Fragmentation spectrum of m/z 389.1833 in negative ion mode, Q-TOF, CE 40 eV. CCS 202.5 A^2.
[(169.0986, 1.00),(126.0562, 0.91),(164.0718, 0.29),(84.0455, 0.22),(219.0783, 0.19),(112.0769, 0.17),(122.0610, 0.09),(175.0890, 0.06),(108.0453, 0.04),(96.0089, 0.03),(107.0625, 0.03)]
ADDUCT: [M-H]-
NEUTRAL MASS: 390.1903
FORMULA: C19H26N4O5
SMILES: Cc1nc(C2CC2)oc1C(=O)NCC1(O)CN(C(=O)C2CCC(=O)N(C)C2)C1
